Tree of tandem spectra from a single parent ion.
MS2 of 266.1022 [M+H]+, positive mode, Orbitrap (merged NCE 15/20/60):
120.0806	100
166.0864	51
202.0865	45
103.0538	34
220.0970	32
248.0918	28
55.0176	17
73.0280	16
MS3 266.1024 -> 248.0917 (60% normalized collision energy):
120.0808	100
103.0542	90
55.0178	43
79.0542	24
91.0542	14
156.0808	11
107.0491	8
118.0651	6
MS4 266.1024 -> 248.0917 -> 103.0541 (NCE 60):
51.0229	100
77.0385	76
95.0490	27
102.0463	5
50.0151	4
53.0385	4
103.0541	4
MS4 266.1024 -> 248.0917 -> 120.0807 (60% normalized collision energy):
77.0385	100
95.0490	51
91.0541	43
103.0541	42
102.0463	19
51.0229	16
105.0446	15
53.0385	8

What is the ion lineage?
C13H16NO5+ -(H2O)-> C13H14NO4+ -(C5H7NO4)-> C8H7+
C13H16NO5+ -(H2O)-> C13H14NO4+ -(C5H4O4)-> C8H10N+
1. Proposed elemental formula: C13H15NO5
2. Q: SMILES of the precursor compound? O=C(O)CCC(=O)NC(Cc1ccccc1)C(=O)O
3. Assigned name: Succinic acid L-phenylalanine
